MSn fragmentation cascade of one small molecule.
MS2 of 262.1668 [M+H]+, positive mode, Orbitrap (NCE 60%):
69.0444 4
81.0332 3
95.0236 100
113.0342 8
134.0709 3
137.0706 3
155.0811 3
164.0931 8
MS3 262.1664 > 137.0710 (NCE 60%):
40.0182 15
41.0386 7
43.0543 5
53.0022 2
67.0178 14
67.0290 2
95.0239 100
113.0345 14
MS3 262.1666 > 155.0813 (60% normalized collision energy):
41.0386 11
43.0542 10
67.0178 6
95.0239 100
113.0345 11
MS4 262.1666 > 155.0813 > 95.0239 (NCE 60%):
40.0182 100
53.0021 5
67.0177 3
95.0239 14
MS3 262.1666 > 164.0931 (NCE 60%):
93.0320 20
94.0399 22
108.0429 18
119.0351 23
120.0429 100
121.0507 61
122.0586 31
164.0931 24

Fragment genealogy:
C13H20N5O+ -(C6H11N3)-> C7H9N2O+
C13H20N5O+ -(C6H10O)-> C7H10N5+
FORMULA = C13H19N5O
SMILES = CCc1nn(C)cc1NC(=O)c1ccn(C(C)C)n1
